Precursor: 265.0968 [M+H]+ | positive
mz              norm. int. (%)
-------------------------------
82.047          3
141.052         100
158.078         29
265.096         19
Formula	C11H12F4N2O
Precursor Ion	C11H13F4N2O+
Groups	urea; benzene ring; aryl fluoride
Smiles	O=C(NCCc1ccc(F)c(F)c1)NCC(F)F
Name	3-(2,2-difluoroethyl)-1-[2-(3,4-difluorophenyl)ethyl]urea
Instrument	Bruker timsTOF Pro 2
Collision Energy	20 eV
Ccs	151.3
